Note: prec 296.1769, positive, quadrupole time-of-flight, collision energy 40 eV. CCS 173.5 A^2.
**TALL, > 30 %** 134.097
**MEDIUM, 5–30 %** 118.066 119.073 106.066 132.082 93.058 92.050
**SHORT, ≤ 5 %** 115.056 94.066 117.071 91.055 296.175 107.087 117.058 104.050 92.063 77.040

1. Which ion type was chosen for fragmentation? [M+H-H2O]+
2. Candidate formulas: C13H26F3N3S (+0.7 ppm), C16H28NO3P (-1.6 ppm), C10H25ClFN7O (+2.8 ppm), C18H23N3O2 (+3.7 ppm), C8H21F2N9O2 (+5.0 ppm); 25 CHNOPSFCl formulas within 10 ppm
3. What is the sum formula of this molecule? C18H23N3O2
4. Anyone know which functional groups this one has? amide; aniline nitrogen; benzene ring; pyridine
5. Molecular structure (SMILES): CCOc1cccc(CC(=O)NC(C)CNc2ccccc2)n1
